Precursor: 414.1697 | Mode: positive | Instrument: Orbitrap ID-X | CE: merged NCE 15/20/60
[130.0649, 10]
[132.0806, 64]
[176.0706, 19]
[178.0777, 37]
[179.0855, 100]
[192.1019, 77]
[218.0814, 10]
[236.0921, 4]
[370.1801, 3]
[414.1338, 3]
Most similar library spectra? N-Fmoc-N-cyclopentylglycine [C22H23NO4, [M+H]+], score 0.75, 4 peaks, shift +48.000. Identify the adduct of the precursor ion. [M+H]+. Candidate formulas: C26H23NO4 (-0.7 ppm), C21H23F4NO3 (+2.5 ppm), C20H29Cl2N3O2 (-3.0 ppm), C15H25F6NO5 (-3.1 ppm); 63 CHNOPSFCl formulas within 5 ppm. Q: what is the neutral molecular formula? C26H23NO4. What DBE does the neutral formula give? 16. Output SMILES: OC(=O)CC1Cc2ccccc2CN1C(=O)OCC1c2ccccc2-c2ccccc21.
